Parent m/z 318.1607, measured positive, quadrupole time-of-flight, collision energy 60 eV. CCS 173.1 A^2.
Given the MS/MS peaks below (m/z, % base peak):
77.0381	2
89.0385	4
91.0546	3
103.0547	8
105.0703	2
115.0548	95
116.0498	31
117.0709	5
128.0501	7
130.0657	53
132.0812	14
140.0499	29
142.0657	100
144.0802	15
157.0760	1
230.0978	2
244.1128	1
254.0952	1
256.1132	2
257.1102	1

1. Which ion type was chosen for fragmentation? [M+H]+
2. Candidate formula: C20H19N3O
3. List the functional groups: amide, tertiary amine, benzene ring, pyridine
4. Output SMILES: NC(=O)C1c2ccccc2CCN1Cc1ccc2ccccc2n1
